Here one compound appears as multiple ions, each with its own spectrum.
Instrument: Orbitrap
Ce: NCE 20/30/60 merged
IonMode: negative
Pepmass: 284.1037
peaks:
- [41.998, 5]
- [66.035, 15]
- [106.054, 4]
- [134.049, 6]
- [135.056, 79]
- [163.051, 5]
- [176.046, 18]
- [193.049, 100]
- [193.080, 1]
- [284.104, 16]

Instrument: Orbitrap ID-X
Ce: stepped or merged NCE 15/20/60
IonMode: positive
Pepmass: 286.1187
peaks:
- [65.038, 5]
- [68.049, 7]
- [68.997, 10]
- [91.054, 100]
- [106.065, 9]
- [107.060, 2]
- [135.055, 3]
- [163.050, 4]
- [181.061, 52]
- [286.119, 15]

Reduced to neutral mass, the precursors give 285.1110 from 284.1037 as [M-H]-; 285.1114 from 286.1187 as [M+H]+.
Molecular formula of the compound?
C15H15N3O3
Major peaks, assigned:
from the [M+H]+ precursor, 163.050 C8H7N2O2+, 106.065 C7H8N+, 91.054 C7H7+
Structure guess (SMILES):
c1cccc(CONC(=O)c2cnc(C3CC3)[nH]c2=O)c1
Best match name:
N-(benzyloxy)-2-cyclopropyl-6-oxo-1,6-dihydropyrimidine-5-carboxamide
